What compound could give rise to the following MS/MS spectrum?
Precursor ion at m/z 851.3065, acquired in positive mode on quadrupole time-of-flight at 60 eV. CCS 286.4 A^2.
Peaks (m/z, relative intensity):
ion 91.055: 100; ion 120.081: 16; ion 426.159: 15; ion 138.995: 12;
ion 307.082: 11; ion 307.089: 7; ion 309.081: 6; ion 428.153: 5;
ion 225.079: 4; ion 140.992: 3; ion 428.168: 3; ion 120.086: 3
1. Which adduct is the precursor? [2M+H]+
2. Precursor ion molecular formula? C46H49Cl2N6O6+
3. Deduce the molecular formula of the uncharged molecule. C23H24ClN3O3
4. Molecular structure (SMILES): O=C1CC(C(=O)N2CCN(C(=O)c3ccccc3Cl)CC2)CN1Cc1ccccc1
